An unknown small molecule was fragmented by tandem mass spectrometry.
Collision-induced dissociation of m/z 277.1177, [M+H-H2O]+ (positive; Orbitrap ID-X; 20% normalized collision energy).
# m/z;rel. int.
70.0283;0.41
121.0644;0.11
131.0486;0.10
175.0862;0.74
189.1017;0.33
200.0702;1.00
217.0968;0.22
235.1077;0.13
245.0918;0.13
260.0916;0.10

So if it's [M+H-H2O]+, the molecule itself is 277.1177 + 17.0033 = 294.1210 Da.
5 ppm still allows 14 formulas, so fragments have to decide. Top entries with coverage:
C9H19ClN6O3 +0.9 ppm, 97%
C8H19N6O4P +1.5 ppm, 97%
C14H18N2O5 -2.0 ppm, 100%
C14H18N2O5 (-2.0 ppm, RDBE 7) gives the best fit to the product ions.
Consistent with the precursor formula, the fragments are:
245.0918 C13H13N2O3+, loss of methanol (CH4O)
235.1077 C12H15N2O3+, loss of C2H2O
217.0968 C12H13N2O2+, loss of acetic acid (C2H4O2)
200.0702 C12H10NO2+, loss of C2H7NO2
189.1017 C11H13N2O+, loss of C3H4O3
175.0862 C10H11N2O+, loss of C4H6O3
131.0486 C9H7O+, loss of C5H10N2O3
121.0644 C8H9O+, loss of C6H8N2O3
70.0283 C3H4NO+, loss of C11H13NO3
The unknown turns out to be aspartame; its formula is C14H18N2O5 and its SMILES is COC(=O)C(Cc1ccccc1)NC(=O)C(N)CC(=O)O.
Why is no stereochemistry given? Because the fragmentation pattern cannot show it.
